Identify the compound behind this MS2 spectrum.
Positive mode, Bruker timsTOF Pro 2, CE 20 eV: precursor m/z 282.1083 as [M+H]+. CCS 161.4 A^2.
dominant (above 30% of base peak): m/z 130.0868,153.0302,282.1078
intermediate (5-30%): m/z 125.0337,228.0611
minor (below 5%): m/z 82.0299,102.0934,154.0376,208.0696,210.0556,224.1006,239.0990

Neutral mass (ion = [M+H]+): 282.1083 - 1.0073 = 281.1010 Da.
For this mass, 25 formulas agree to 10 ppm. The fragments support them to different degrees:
C10H17F2N3O2S +0.2 ppm, 91%
C12H15N3O5 -0.5 ppm, 97%
C10H20NO6P -6.4 ppm, 90%
C10H12FN7O2 -9.3 ppm, 93%
Top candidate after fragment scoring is C12H15N3O5 at -0.5 ppm with RDBE 7.
Assigned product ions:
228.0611 C8H10N3O5+, loss of C4H6
153.0302 C6H5N2O3+, loss of C6H11NO2
130.0868 C6H12NO2+, loss of C6H4N2O3
125.0337 C5H5N2O2+, loss of C7H11NO3
82.0299 C4H4NO+, loss of C8H12N2O4
Spectrum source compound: c1(=O)ccn(CC(=O)N(CC(=O)O)CC2CC2)c(=O)[nH]1, C12H15N3O5.
